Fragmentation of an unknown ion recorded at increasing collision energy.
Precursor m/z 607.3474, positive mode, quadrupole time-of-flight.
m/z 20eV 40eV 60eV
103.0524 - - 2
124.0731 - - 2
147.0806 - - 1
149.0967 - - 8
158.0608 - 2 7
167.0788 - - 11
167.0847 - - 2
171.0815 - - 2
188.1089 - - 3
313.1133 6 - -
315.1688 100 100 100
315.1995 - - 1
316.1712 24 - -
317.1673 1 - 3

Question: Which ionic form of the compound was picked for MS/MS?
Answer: [2M+Na]+
Question: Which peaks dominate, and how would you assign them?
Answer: 315.1688 C16H24N2NaO3+; 167.0788 C6H12N2NaO2+
Question: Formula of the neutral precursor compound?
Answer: C16H24N2O3
Question: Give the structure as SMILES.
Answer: C(C)(C)(NC(=O)NCC1CCCO1)c1ccccc1OC
